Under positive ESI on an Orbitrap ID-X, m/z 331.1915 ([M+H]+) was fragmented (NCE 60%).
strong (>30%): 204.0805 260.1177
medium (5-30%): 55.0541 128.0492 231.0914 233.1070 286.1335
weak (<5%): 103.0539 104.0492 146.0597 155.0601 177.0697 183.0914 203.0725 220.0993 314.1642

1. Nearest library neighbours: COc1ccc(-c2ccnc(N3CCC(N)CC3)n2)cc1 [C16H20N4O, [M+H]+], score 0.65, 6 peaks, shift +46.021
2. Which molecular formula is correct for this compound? C21H22N4
3. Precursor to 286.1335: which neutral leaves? C2H7N
4. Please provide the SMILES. NC1CCN(c2cnc(-c3ccccc3)c(-c3ccccc3)n2)CC1
5. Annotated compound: 1-(5,6-DIPHENYLPYRAZIN-2-YL)PIPERIDIN-4-AMINE
